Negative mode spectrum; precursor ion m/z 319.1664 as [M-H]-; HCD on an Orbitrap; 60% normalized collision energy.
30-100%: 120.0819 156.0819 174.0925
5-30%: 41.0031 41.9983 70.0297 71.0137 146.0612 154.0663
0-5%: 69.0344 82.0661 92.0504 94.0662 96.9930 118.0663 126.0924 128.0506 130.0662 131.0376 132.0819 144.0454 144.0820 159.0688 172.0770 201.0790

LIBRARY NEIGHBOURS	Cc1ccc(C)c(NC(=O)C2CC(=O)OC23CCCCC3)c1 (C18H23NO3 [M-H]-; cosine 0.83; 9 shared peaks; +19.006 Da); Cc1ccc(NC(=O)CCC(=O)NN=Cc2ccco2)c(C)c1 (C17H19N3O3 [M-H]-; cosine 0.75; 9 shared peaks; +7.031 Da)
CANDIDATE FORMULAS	C17H24N2O4 (+0.2 ppm), C15H26F2N2OS (+0.9 ppm), C17H30ClFS (-1.3 ppm), C11H25N6O3P (+3.4 ppm), C10H21F5N6 (-3.5 ppm); 13 CHNOPSFCl formulas within 5 ppm
FORMULA	C17H24N2O4
RDBE	7
SMILES	c1cccc(NC(=O)CC(NCC2CCCO2)C(=O)O)c1CC
NAME	4-(2-ethylanilino)-4-oxo-2-(oxolan-2-ylmethylamino)butanoic acid
